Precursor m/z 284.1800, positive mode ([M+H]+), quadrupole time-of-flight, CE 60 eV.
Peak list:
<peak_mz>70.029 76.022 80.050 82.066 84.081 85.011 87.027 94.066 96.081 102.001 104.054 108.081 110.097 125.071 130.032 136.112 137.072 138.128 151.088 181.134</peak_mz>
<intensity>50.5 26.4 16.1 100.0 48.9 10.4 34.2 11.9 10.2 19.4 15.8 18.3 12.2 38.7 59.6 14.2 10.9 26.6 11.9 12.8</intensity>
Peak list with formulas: 130.032 C5H8NOS+, 125.071 C6H9N2O+, 84.081 C5H10N+, 82.066 C5H8N+, 70.029 C3H4NO+. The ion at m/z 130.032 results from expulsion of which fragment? C9H18N2. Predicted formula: C14H25N3OS. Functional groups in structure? tertiary amine; urea; thioether; piperidine. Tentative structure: C=C(C)CN1CCC(NC(=O)N2CCSCC2)CC1. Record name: N-[1-(2-methylprop-2-en-1-yl)piperidin-4-yl]thiomorpholine-4-carboxamide.
